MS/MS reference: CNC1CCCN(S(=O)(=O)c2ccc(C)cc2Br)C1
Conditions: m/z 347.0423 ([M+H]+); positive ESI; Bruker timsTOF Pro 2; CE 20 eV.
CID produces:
high (> 30 %)	316.001 [C12H15BrNO2S+],347.043 [C13H20BrN2O2S+]
mid (5–30 %)	232.927 [C7H6BrO2S+],261.954 [C8H9BrNO2S+]
Ion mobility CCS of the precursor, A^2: 167.1
